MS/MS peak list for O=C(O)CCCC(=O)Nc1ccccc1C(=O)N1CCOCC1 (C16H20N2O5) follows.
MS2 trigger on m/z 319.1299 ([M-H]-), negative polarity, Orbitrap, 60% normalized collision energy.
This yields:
strong (>30%): 69.034 [C4H5O-] 92.050 [C6H6N-] 136.040
medium (5-30%): 41.003 [C2HO-] 144.045 [C9H6NO-] 146.060 [C9H8NO-]
weak (<5%): 145.040 [C8H5N2O-] 162.091 [C10H12NO-]
